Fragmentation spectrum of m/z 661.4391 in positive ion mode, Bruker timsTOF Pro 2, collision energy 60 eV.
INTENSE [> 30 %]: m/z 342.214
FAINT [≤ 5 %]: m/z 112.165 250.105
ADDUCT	[2M+Na]+
FORMULA	C18H29N3O2
